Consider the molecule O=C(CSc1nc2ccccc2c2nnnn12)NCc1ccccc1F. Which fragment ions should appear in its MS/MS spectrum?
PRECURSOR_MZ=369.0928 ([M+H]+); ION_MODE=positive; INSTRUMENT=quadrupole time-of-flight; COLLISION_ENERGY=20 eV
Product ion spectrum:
# DOMINANT
109.0452 [C7H6F+] 150.0253 216.0232
# INTERMEDIATE
188.0284 190.0442 218.0210 324.0602 341.0869
# MINOR
126.0718 [C7H9FN+] 144.0567 166.0667 [C9H9FNO+] 258.0624
